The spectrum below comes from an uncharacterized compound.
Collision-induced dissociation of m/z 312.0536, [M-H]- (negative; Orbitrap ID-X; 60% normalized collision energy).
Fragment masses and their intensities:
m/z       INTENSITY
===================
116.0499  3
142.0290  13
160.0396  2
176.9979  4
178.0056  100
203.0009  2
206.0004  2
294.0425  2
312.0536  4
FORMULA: C16H12ClN3O2
SMILES: O=C(NCc1cccnc1)c1c[nH]c2ccc(Cl)cc2c1=O
